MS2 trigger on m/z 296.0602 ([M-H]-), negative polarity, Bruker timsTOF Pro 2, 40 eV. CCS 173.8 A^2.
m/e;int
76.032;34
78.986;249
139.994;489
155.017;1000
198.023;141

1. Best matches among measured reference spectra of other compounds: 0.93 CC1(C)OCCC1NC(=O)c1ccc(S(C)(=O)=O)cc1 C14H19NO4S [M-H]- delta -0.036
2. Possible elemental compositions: C13H15NO5S (+1.3 ppm), C16H12ClN3O (+2.0 ppm), C9H15NO10 (-7.1 ppm), C12H18Cl2FNO2 (-8.0 ppm), C12H16N3O2PS (-8.8 ppm); 46 CHNOPSFCl formulas within 10 ppm
3. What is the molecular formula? C13H15NO5S
4. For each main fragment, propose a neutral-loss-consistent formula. 198.023 C8H8NO3S-; 155.017 C7H7O2S-; 139.994 C6H4O2S-; 78.986 CH3O2S-; 76.032 C6H4-
5. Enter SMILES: CS(=O)(=O)c1ccc(C(=O)NCC2(C(=O)O)CC2)cc1
